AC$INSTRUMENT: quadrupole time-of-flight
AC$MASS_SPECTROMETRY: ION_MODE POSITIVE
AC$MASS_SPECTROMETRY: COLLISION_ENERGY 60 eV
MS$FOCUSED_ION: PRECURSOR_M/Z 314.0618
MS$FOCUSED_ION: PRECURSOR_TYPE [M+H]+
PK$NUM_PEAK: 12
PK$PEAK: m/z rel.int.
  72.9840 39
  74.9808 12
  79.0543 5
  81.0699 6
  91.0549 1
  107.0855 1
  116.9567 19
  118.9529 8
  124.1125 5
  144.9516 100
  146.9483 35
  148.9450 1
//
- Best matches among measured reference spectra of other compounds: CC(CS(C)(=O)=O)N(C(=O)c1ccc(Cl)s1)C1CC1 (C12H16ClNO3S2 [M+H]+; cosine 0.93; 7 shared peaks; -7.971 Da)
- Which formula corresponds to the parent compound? C14H16ClNO3S
- Deduced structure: C12CCCCC1N(C(=O)c1ccc(Cl)s1)C(C(=O)O)C2
